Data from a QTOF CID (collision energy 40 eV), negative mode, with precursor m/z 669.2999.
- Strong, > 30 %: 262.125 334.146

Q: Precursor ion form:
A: [2M-H]-
Q: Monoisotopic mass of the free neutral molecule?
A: 335.1533
Q: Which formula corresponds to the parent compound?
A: C18H22FNO4
Q: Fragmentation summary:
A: 334.146 C18H21FNO4-; 262.125 C15H17FNO2-
Q: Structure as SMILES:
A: O=C(O)CCN(C(=O)C1CC1c1cccc(F)c1)C1CCOCC1
